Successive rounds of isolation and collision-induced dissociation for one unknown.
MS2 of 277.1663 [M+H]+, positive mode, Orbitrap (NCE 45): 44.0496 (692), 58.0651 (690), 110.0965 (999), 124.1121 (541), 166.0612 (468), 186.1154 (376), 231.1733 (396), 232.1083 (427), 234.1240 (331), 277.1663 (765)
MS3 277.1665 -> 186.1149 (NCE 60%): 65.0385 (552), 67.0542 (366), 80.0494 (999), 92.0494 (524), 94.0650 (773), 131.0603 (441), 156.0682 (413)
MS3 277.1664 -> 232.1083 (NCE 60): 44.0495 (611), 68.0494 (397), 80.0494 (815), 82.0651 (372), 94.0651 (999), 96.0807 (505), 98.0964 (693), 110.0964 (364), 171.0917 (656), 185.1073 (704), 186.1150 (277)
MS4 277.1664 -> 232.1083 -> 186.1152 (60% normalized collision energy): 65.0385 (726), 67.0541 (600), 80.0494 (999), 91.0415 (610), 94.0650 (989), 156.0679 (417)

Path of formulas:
C14H21N4O2+ -(C2H7N2O2)-> C12H14N2+
C14H21N4O2+ -(C2H7N)-> C12H14N3O2+ -(NO2)-> C12H14N2+
Q: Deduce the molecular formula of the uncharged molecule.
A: C14H20N4O2
Q: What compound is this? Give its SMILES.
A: Cc1nc(N2CC3CCN(C)CC3C2)ccc1[N+](=O)[O-]
